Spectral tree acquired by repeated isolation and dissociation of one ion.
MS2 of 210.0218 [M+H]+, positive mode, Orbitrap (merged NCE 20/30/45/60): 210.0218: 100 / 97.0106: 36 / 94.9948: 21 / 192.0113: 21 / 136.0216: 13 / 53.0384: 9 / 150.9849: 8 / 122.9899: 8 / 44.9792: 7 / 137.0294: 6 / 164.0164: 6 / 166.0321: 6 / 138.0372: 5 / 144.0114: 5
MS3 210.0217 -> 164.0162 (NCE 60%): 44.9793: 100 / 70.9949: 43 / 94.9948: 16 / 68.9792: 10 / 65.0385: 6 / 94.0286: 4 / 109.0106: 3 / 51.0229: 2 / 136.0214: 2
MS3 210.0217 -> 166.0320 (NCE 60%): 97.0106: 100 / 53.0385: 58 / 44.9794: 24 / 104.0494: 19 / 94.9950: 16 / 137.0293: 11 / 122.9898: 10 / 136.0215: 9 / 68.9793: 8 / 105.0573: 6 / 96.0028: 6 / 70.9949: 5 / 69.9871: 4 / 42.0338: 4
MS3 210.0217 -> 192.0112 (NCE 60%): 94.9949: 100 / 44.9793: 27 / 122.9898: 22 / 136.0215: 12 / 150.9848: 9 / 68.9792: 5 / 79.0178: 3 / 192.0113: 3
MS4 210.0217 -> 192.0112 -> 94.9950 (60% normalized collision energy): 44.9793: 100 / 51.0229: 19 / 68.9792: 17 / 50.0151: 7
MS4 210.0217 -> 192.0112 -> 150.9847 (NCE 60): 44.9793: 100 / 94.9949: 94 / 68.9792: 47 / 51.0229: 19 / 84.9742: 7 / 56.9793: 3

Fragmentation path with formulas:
C9H8NO3S+ -(CH2O2)-> C8H6NOS+
C9H8NO3S+ -(CO2)-> C8H8NOS+
C9H8NO3S+ -(H2O)-> C9H6NO2S+ -(C2H3N)-> C7H3O2S+
1. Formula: C9H7NO3S
2. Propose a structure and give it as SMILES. Cc1nc(-c2cc(C(=O)O)co2)cs1
